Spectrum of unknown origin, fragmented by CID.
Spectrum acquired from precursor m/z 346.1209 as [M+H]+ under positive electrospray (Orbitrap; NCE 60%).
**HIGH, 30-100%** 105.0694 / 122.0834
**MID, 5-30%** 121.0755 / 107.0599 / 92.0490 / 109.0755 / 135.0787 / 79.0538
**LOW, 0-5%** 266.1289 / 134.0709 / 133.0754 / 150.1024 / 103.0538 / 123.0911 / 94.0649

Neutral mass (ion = [M+H]+): 346.1209 - 1.0073 = 345.1136 Da.
Taking C17H19N3O3S from the 35 candidates at 5 ppm (-3.2 ppm error, RDBE 10).
Can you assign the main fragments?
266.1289 C16H16N3O+, loss of CH4O2S
150.1024 C8H12N3+, loss of C9H8O3S
133.0754 C8H9N2+, loss of C9H11NO3S
122.0834 C7H10N2+, loss of C10H10NO3S
121.0755 C7H9N2+, loss of C10H11NO3S
105.0694 C8H9+, loss of C9H11N3O3S
103.0538 C8H7+, loss of C9H13N3O3S
92.0490 C6H6N+, loss of C11H14N2O3S
79.0538 C6H7+, loss of C11H13N3O3S
Here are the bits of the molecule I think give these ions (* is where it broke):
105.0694 *C(C)c1ccccc1
103.0538 *C(C)c1ccccc1
79.0538 *c1ccccc1
The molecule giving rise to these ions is CC(C(=O)Nc1ccc2c(c1)N(C)S(=O)(=O)N2C)c1ccccc1 (C17H19N3O3S).
